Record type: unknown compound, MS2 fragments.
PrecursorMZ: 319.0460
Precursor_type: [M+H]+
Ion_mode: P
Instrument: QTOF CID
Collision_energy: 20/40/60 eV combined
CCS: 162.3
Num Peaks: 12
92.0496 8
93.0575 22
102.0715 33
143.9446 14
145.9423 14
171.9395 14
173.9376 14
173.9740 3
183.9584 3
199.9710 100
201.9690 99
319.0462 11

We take [M+H]+, so the intact neutral weighs 319.0460 - 1.0073 = 318.0387 Da.
Allowing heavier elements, C12H16BrFN2O2 fits at +2.5 ppm (RDBE 5).
What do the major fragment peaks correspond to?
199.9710 C7H7BrNO+, loss of C5H10FNO
171.9395 C5H3BrNO+, loss of C7H14FNO
143.9446 C4H3BrN+, loss of C8H14FNO2
102.0715 C5H9FN+, loss of C7H8BrNO2
93.0575 C6H7N+, loss of C6H10BrFNO2
92.0496 C6H6N+, loss of C6H11BrFNO2
Give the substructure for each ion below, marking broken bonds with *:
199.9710 *C(=O)c1cc(Br)cn1CC
171.9395 *C(=O)c1cc(Br)cn1*
143.9446 *c1cc(Br)cn1*
102.0715 *CC1CC(F)CN1*
So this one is [(2S,4S)-1-(4-bromo-1-ethyl-1H-pyrrole-2-carbonyl)-4-fluoropyrrolidin-2-yl]methanol, C12H16BrFN2O2, with SMILES CCn1cc(Br)cc1C(=O)N1CC(F)CC1CO.
